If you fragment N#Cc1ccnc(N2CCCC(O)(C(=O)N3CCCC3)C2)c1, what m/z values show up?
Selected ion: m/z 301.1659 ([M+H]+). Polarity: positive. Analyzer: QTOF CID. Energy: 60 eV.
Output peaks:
strong (>30%): 132.056 [C7H6N3+] 103.030 [C6H3N2+]
medium (5-30%): 146.072 [C8H8N3+] 144.056 [C8H6N3+] 105.045 [C6H5N2+] 184.087 [C11H10N3+] 72.082 [C4H10N+] 156.057 [C9H6N3+]
Ion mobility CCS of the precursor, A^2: 172.6
